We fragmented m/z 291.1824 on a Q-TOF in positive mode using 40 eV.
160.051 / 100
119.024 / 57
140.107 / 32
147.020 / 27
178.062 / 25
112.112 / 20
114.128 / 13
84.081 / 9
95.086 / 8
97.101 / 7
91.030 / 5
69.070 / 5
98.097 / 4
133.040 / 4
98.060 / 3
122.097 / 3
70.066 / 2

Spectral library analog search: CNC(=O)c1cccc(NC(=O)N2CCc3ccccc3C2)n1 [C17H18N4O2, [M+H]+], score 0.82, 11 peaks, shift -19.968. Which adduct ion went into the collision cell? [M+H]+. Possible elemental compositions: C13H27N2O3P (-2.8 ppm), C15H22N4O2 (+2.9 ppm), C14H26O6 (+7.5 ppm), C12H26N4O2S (-8.7 ppm); 12 CHNOPSFCl formulas within 10 ppm. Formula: C15H22N4O2. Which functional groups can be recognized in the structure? amide, urea, pyridine, long alkyl chain. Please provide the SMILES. CNC(=O)c1cccc(NC(=O)N2CCCCCCC2)n1.
